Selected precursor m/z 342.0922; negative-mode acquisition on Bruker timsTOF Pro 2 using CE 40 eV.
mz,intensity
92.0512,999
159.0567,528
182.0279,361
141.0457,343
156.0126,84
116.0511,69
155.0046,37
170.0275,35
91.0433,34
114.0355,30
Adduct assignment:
[M-H]-
Composition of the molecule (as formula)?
C17H17N3O3S
Assigned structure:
O=C(NCCS(=O)(=O)Nc1ccccc1)c1cccc2cc[nH]c12
